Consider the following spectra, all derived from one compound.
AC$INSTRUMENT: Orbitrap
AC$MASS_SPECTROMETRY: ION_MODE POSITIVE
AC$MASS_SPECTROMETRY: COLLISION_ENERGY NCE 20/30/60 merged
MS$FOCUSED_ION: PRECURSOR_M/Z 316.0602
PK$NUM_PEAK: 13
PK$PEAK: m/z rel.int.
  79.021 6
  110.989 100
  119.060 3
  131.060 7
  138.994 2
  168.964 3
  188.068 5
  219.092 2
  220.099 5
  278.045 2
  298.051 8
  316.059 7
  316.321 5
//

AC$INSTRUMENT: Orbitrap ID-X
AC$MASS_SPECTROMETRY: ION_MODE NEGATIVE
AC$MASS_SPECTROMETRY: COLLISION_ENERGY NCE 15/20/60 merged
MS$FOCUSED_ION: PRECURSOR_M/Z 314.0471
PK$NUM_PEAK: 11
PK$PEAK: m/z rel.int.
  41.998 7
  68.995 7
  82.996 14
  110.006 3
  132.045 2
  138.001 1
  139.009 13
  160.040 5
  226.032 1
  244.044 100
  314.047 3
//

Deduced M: 315.0529 from 316.0602 as [M+H]+, 315.0544 from 314.0471 as [M-H]-.
What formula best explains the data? C14H12F3NO2S
Peak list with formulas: from the [M+H]+ precursor, 298.051 C14H11F3NOS+; 188.068 C9H9F3N+; 110.989 C5H3OS+
Assigned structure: O=C(NCC(O)(c1ccccc1)C(F)(F)F)c1ccsc1
